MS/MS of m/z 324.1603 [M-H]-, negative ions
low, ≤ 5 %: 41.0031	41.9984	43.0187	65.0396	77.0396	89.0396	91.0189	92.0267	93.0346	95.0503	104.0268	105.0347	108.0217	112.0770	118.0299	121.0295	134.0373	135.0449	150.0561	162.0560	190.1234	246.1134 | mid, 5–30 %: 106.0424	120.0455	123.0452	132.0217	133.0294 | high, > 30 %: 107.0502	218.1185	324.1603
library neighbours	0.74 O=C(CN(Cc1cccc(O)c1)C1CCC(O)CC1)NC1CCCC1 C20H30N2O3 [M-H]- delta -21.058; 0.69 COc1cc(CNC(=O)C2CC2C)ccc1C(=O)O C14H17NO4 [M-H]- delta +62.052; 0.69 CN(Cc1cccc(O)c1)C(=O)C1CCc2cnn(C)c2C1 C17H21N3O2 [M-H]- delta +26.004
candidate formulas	C20H23NO3 (-0.7 ppm), C12H27N3O5S (+1.3 ppm), C13H23N7OS (-2.8 ppm), C15H32ClNS2 (+3.4 ppm), C14H29Cl2N3O (-3.7 ppm); 16 CHNOPSFCl formulas within 5 ppm
formula	C20H23NO3
fragments	218.1185 C13H16NO2-, 120.0455 C7H6NO-, 107.0502 C7H7O-
smiles	O=C(Cc1ccc(O)cc1)N1CCCC1CC(O)c1ccccc1
instrument	Orbitrap ID-X, MSn scans merged into one pseudo-MS2
collision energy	merged NCE 20/30/40/60
